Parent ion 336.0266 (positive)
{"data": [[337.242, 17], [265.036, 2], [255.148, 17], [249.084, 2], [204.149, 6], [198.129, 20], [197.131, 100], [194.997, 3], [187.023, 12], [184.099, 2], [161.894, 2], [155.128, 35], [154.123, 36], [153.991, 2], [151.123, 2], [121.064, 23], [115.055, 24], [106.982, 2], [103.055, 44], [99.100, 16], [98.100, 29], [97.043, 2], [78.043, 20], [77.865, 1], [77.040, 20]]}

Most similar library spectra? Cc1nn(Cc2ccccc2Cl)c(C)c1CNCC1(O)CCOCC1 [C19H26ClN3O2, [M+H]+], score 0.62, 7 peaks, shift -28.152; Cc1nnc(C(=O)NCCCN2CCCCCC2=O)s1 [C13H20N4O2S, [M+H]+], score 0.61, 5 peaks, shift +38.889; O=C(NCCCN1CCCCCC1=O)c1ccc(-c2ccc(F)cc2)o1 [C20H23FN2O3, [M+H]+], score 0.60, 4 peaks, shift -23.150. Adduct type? [M+H]+. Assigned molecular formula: C11H8F3N3O4S. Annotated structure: O=C(O)c1cc(NS(=O)(=O)c2cn[nH]c2)cc(C(F)(F)F)c1. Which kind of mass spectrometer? Bruker timsTOF Pro 2. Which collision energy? 20/40/60 eV combined.
